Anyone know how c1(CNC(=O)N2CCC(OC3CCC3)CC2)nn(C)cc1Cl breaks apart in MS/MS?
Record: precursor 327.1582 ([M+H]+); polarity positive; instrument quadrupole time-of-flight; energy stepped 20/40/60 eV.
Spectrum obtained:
strong (>30%): 84.081 129.022 138.128 156.139 327.159
medium (5-30%): 128.071 172.028 182.118
